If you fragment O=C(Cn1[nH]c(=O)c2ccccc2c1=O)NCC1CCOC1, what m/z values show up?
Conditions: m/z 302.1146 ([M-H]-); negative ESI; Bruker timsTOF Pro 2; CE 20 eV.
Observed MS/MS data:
major (above 30% of base peak): 160.0281 / 302.1149 | moderate (5-30%): 146.0250 / 155.0831 | minor (below 5%): 119.0506
Collision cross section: 173.4
